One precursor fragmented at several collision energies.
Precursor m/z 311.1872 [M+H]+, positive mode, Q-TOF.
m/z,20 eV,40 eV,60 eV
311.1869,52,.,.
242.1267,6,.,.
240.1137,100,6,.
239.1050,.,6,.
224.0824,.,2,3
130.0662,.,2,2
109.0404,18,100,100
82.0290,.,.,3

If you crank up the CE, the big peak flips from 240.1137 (C14H14N3O+) to 109.0404 (C5H5N2O+).
1. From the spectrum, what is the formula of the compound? C18H22N4O
2. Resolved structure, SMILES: Cn1cc(C(=O)N2CCc3c(CN4CCCC4)cccc32)cn1
